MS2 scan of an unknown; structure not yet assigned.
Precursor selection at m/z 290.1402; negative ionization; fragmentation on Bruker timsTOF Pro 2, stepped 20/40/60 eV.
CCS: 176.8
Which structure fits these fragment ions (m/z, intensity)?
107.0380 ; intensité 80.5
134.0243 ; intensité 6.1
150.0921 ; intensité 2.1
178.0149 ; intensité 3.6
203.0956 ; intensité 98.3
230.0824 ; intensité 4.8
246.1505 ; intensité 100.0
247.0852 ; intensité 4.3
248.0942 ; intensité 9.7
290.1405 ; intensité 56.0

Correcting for [M-H]-, the parent compound comes out at 290.1402 + 1.0073 = 291.1475 Da.
10 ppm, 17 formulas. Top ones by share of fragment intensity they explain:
C9H21N7O2S -0.9 ppm, 98%
C16H21NO4 +1.4 ppm, 98%
C11H22ClN5O2 +4.4 ppm, 97%
Result: C16H21NO4 (+1.4 ppm, RDBE 7). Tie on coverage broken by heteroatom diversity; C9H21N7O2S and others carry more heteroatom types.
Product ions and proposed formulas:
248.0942 C13H14NO4-, loss of propene (C3H6)
247.0852 C13H13NO4-, loss of C3H7
246.1505 C15H20NO2-, loss of carbon dioxide (CO2)
230.0824 C13H12NO3-, loss of C3H8O
203.0956 C12H13NO2-, loss of C4H7O2
178.0149 C8H4NO4-, loss of C8H16
134.0243 C7H4NO2-, loss of C9H16O2
107.0380 C6H5NO-, loss of C10H15O3
Here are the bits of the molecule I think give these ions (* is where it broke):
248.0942 *Oc1ccc(C(=O)O)cc1NC(=O)C(C)C1CC1
247.0852 *Oc1ccc(C(=O)O)cc1NC(=O)C(C)C1CC1
246.1505 *c1ccc(OC(C)C)c(NC(=O)C(C)C2CC2)c1
230.0824 *c1ccc(C(=O)O)cc1NC(=O)C(C)C1CC1
We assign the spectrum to 3-(2-cyclopropylpropanamido)-4-(propan-2-yloxy)benzoic acid, formula C16H21NO4, SMILES CC(C)Oc1ccc(C(=O)O)cc1NC(=O)C(C)C1CC1.
